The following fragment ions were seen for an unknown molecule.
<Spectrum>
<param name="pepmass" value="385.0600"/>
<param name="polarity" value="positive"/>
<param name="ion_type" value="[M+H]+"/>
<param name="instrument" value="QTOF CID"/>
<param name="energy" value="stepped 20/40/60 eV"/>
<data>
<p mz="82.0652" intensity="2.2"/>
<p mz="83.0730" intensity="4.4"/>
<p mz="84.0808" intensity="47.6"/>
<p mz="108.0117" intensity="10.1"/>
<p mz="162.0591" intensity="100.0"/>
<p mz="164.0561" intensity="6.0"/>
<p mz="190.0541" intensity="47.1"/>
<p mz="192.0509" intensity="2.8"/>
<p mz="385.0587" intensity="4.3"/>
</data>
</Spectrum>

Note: [M+H]+ assumed; M = 385.0600 - 1.0073 = 384.0527 Da.
213 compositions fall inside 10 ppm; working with C14H16ClF3N2O3S (+1.3 ppm; RDBE 6).
Annotated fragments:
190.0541 C7H12NO3S+, loss of C7H5ClF3N
162.0591 C6H12NO2S+, loss of C8H5ClF3NO
108.0117 C2H6NO2S+, loss of C12H11ClF3NO
84.0808 C5H10N+, loss of C9H7ClF3NO3S; tetrahydropyridinium (piperidine type)
83.0730 C5H9N+, loss of C9H8ClF3NO3S
What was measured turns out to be S(C)(=O)(=O)N1CCCC(C(=O)Nc2ccc(Cl)c(C(F)(F)F)c2)C1, i.e. C14H16ClF3N2O3S.
